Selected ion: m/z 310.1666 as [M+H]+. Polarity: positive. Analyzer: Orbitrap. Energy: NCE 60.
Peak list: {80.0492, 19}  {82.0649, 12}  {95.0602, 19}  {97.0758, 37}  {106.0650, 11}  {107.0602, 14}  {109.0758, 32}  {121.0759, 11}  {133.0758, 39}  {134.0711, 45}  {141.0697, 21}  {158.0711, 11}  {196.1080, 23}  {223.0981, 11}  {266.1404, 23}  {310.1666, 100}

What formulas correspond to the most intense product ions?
266.1404 C15H16N5+, 223.0981 C13H11N4+
Give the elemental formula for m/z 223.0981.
C13H11N4+
Q: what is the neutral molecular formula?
C17H19N5O
Double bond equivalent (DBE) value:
11
Proposed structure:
Cc1ccc(-c2nc3nc(C)cc(N4CCOCC4)n3n2)cc1
